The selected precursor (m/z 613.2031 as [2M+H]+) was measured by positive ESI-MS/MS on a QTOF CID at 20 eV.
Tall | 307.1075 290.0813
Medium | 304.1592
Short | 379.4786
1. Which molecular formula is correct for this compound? C13H14F4N2O2
